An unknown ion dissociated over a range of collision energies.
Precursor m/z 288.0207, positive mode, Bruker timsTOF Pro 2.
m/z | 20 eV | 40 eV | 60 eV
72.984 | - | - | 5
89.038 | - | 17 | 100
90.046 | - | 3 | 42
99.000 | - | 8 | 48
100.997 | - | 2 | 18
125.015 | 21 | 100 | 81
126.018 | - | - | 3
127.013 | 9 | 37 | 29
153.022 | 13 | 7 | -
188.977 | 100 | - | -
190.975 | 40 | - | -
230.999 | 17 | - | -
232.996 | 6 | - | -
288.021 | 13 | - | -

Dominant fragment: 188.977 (C7H6ClO2S+) at low energy, 89.038 (C7H5+) at high energy.
Question: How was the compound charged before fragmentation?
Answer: [M+H]+
Question: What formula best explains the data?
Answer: C10H10ClN3O3S
Question: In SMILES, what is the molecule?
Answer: Cc1ccc(Cl)c(S(=O)(=O)Nc2nonc2C)c1
